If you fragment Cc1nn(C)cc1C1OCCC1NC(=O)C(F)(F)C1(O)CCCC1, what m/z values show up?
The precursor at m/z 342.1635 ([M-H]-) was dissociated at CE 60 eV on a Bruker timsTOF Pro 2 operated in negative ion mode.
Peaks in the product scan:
188.0819:190[C10H10N3O-] 184.0498:67 142.0658:87 133.0412:77[C7H5N2O-] 132.0324:400[C7H4N2O-] 106.0288:83[C6H4NO-] 95.0616:999[C5H7N2-] 94.0109:510[C2H2F2NO-]
